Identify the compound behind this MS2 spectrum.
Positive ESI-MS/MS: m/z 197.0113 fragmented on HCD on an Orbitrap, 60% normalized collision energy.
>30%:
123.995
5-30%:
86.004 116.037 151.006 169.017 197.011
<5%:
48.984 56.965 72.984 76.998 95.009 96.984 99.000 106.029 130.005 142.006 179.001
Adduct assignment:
[M+H]+
Determine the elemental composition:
C8H5ClN2O2
Structure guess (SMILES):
O=C(O)c1ncn2cc(Cl)ccc12
Exam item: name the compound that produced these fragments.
6-Chloroimidazo[1,5-a]pyridine-1-carboxylic acid
